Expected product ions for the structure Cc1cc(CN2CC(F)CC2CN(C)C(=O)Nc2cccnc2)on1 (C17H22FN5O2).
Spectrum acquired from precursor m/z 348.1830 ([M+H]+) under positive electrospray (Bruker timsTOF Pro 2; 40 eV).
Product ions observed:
strong (>30%): 197.1087 [C10H14FN2O+] 121.0399 [C6H5N2O+] 96.0449 [C5H6NO+]
medium (5-30%): 114.0717 [C6H9FN+] 128.0871 [C7H11FN+] 169.1143 [C9H14FN2+]
weak (<5%): 102.0716 [C5H9FN+]
